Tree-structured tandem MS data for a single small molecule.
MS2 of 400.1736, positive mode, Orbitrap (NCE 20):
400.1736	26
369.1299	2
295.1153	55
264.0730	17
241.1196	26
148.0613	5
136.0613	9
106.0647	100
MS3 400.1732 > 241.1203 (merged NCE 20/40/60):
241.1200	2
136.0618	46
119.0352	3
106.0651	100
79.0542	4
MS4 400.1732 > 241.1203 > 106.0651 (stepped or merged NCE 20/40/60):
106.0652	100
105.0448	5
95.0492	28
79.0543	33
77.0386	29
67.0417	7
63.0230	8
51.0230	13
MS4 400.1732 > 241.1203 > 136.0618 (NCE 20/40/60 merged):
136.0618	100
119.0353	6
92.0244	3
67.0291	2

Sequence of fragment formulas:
C18H22N7O4+ -(C6H9NO4)-> C12H13N6+ -(C5H5N5)-> C7H8N+
C18H22N7O4+ -(C6H9NO4)-> C12H13N6+ -(C7H7N)-> C5H6N5+
Adduct: [M+H]+
Formula: C18H21N7O4
Name: Ab-meca
Smiles: n1cnc(NCc2ccc(N)cc2)c2ncn(C3OC(C(=O)NC)C(O)C3O)c12
